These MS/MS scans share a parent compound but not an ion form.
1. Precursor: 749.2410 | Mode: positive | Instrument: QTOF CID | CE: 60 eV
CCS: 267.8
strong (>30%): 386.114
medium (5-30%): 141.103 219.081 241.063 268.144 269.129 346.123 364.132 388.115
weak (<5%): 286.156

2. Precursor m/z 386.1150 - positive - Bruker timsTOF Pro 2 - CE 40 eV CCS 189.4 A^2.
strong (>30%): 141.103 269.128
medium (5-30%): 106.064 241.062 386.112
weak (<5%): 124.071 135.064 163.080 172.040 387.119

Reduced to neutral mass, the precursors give 363.1259 from 749.2410 as [2M+Na]+, 363.1258 from 386.1150 as [M+Na]+.
Deduce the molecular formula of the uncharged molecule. C17H21N3O4S. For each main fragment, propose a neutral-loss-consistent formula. from the [2M+Na]+ precursor, 386.114 C17H21N3NaO4S+, 268.144 C16H18N3O+, 141.103 C7H13N2O+. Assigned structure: c1ccccc1-c1cc(C(=O)N2CCCCC2CNS(C)(=O)=O)no1.
